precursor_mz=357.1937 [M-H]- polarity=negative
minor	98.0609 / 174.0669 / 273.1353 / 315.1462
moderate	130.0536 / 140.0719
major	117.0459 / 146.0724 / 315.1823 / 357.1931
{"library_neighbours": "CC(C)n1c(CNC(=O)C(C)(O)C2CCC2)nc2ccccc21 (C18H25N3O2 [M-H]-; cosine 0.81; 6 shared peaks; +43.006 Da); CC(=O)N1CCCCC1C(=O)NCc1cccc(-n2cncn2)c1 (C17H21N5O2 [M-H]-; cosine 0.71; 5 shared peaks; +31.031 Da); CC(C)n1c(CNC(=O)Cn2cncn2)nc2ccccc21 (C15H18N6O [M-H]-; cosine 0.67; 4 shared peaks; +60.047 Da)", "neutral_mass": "358.2005", "formula": "C19H26N4O3", "precursor_ion": "C19H25N4O3-", "fragments": "315.1823 C17H23N4O2-, 146.0724 C8H8N3-, 117.0459 C7H5N2-", "name": "1-acetyl-3-hydroxy-N-{[1-(propan-2-yl)-1H-1,3-benzodiazol-2-yl]methyl}piperidine-3-carboxamide", "smiles": "O=C(NCc1nc2ccccc2n1C(C)C)C1(O)CCCN(C(C)=O)C1", "instrument": "Bruker timsTOF Pro 2", "collision_energy": "20/40/60 eV combined", "ccs": "190.3"}
